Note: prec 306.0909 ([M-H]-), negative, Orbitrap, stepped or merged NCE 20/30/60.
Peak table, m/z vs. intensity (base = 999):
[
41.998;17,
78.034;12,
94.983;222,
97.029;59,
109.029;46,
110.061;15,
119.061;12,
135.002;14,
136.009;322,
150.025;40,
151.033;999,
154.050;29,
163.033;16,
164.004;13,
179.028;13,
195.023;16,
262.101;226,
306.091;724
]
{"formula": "C14H17N3O3S", "smiles": "Cc1nn(C)c2sc(C(=O)N3CCC(CC(=O)O)C3)cc12"}
